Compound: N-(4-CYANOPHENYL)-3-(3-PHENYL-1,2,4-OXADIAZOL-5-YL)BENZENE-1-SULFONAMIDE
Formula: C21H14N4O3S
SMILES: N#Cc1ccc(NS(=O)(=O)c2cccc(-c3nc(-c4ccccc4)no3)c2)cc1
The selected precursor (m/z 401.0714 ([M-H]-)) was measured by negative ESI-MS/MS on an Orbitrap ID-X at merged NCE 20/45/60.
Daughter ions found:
116.0374/42; 117.0452/43; 218.0714/11; 219.0555/20; 256.0303/25; 282.0334/15; 337.1089/14; 401.0710/100
